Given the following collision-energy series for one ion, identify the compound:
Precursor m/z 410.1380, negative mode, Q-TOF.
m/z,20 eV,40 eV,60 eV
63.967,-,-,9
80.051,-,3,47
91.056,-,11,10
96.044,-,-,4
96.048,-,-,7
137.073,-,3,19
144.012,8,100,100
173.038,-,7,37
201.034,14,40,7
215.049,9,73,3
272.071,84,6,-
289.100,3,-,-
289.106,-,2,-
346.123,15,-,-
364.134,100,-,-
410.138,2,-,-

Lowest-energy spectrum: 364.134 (C17H22N3O4S-) on top. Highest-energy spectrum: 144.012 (C5H6NO2S-) on top.
What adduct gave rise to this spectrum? [M+HCOO]-
Label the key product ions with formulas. 364.134 C17H22N3O4S-, 346.123 C17H20N3O3S-, 272.071 C10H14N3O4S-, 215.049 C8H11N2O3S-, 201.034 C7H9N2O3S-, 173.038 C6H9N2O2S-, 144.012 C5H6NO2S-, 137.073 C7H9N2O-
Based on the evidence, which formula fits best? C17H23N3O4S
Identify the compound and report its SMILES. CNC(=O)c1cc(S(=O)(=O)N(C)CC(O)Cc2ccccc2)cn1C
